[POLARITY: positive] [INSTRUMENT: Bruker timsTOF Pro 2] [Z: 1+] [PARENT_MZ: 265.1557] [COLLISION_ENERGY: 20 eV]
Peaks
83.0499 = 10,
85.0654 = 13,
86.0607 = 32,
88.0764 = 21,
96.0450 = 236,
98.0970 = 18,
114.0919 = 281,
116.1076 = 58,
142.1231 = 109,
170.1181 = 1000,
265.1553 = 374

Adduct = [M+H]+
Formula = C14H20N2O3
Smiles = CN(CC1CCCO1)C(=O)C(C)Oc1cccnc1
